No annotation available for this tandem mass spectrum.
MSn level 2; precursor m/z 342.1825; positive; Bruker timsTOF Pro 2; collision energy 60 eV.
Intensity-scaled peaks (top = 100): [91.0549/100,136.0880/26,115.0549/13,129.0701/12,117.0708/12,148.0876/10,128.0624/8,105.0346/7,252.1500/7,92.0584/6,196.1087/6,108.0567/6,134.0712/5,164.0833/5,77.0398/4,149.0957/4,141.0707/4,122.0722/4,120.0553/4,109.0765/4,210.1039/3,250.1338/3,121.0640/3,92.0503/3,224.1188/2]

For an [M+H]+ ion, the uncharged species has mass 342.1825 - 1.0073 = 341.1752 Da.
Within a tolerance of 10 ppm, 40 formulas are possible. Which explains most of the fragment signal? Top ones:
C12H23N9OS +1.7 ppm, 100%
C19H23N3O3 +3.8 ppm, 100%
C13H24N7O2P +6.8 ppm, 99%
C14H21F2N7O -6.9 ppm, 98%
C12H20FN9O2 +8.3 ppm, 100%
Result: C19H23N3O3 (+3.8 ppm, RDBE 10). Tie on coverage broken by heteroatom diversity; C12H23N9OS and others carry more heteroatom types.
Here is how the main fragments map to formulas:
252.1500 C16H18N3+, loss of C3H6O3
196.1087 C9H14N3O2+, loss of C10H10O
148.0876 C8H10N3+, loss of C11H14O3
136.0880 C7H10N3+, loss of C12H14O3
129.0701 C10H9+, loss of C9H15N3O3
128.0624 C10H8+, loss of C9H16N3O3
117.0708 C9H9+, loss of C10H15N3O3
115.0549 C9H7+, loss of C10H17N3O3
91.0549 C7H7+, loss of C12H17N3O3; benzyl/tropylium
Assigned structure COC(=O)C1CCc2nnc(C3OCCC3c3ccccc3)n2CC1; molecular formula C19H23N3O3.
